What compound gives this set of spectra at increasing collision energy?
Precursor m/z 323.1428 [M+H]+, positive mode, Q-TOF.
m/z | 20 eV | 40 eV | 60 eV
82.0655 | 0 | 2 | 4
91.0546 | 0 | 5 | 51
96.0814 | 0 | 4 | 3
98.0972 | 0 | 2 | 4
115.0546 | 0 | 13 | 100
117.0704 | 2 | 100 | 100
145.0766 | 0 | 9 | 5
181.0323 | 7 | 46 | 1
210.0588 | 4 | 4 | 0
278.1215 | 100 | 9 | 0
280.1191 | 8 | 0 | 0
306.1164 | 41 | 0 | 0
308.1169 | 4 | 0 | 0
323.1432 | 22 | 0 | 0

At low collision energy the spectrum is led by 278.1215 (C15H20NO2S+); at high energy, 115.0546 (C9H7+) takes over.
Q: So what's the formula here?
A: C16H22N2O3S
Q: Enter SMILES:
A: S(=O)(=O)(c1ccc2c(c1)CCC2)N1CC(C(N)=O)CCC1C
